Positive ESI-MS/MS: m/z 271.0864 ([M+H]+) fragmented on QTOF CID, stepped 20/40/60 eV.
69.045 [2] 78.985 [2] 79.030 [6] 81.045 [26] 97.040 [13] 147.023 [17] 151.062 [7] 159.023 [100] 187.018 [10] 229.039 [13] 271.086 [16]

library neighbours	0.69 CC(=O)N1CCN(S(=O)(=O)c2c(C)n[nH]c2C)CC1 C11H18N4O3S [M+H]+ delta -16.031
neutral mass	270.0787
formula	C10H14N4O3S
fragments	159.023 C5H7N2O2S+, 147.023 C4H7N2O2S+, 81.045 C4H5N2+
smiles	CC(C)c1noc(Cn2ccnc2S(C)(=O)=O)n1
